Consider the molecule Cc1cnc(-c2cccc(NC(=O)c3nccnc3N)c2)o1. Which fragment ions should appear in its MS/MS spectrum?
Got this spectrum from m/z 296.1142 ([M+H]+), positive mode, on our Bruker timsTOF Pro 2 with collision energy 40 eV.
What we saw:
Ion at 94.040, int. 100 (C4H4N3+) / Ion at 175.087, int. 33 (C10H11N2O+) / Ion at 201.066, int. 12 (C11H9N2O2+) / Ion at 67.030, int. 8 / Ion at 122.035, int. 5 (C5H4N3O+) / Ion at 146.024, int. 3 / Ion at 158.060, int. 3 (C10H8NO+) / Ion at 278.104, int. 3 (C15H12N5O+) / Ion at 120.045, int. 3 (C7H6NO+) / Ion at 132.069, int. 2 (C8H8N2+) / Ion at 118.029, int. 2 (C7H4NO+)
CCS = 173.6
